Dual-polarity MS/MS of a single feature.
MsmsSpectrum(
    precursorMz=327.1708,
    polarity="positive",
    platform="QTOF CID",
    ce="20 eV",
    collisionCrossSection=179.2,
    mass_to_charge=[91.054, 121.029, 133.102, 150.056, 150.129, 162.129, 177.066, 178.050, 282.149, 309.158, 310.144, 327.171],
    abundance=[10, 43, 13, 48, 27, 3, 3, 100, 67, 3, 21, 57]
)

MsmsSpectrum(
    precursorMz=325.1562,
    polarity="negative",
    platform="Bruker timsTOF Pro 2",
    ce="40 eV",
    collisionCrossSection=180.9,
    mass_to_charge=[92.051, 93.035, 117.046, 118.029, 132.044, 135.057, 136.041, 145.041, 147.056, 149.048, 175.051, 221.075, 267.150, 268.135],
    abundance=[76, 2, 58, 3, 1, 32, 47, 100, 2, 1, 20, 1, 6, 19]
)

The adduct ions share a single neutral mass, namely 326.1635 from 327.1708 as [M+H]+; 326.1635 from 325.1562 as [M-H]-.
formula	C19H22N2O3
fragments	from the [M-H]- precursor, 268.135 C17H18NO2-, 175.051 C9H7N2O2-, 145.041 C8H5N2O-, 136.041 C7H6NO2-, 92.051 C6H6N-
smiles	CCC(CNC(=O)c1ccccc1OCC(N)=O)c1ccccc1
